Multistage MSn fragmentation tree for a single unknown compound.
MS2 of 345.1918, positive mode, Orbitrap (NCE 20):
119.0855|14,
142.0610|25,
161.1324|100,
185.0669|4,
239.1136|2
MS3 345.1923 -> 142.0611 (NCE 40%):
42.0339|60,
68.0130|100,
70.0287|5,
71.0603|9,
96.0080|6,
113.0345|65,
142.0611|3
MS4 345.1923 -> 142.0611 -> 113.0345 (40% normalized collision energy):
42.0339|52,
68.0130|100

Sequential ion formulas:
C18H25N4O3+ -(C13H17NO)-> C5H8N3O2+ -(CH3N)-> C4H5N2O2+
{"adduct": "[M+H]+", "formula": "C18H24N4O3", "smiles": "CCc1ccc(C(NC(=O)N2CC3(C2)NC(=O)NC3=O)C(C)C)cc1"}
